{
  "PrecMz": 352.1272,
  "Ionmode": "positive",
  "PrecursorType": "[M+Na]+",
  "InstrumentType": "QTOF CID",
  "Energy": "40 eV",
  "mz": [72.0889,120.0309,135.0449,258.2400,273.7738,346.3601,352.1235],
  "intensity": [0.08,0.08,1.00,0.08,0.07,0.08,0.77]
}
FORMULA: C17H19N3O4
DIAGNOSTIC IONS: 135.0449 = methylenedioxybenzyl or methoxybenzoyl
GROUPS: carboxylic acid, amide, methoxy, benzene ring, piperidine, pyrazole
SMILES: COc1ccccc1C(=O)N1CCCCC1c1[nH]ncc1C(=O)O
NAME: 5-[1-(2-methoxybenzoyl)piperidin-2-yl]-1H-pyrazole-4-carboxylic acid
